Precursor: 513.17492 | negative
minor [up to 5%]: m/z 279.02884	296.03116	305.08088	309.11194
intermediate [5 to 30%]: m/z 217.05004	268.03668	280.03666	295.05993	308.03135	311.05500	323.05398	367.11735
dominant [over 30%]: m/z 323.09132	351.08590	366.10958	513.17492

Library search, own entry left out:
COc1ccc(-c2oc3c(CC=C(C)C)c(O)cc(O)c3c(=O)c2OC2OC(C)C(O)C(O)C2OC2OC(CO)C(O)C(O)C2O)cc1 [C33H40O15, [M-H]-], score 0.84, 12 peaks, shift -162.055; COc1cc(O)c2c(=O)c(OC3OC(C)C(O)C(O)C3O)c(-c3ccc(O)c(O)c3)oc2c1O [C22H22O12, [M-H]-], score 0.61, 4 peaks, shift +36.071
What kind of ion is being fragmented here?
[M-H]-
What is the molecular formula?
C27H30O10
Peak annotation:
367.11735 C21H19O6-; 366.10958 C21H18O6-; 351.08590 C20H15O6-; 323.09132 C19H15O5-; 323.05398 C18H11O6-; 311.05500 C17H11O6-; 308.03135 C17H8O6-; 268.03668 C15H8O5-
State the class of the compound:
Flavonoids / Flavonoid glycosides
Structure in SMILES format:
COc1ccc(-c2oc3c(CC=C(C)C)c(O)cc(O)c3c(=O)c2OC2OC(C)C(O)C(O)C2O)cc1
Which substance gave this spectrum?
Baohuoside I
Characteristic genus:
Epimedium
MS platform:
Orbitrap ID-X
Which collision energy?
stepped or merged NCE 20/45/60
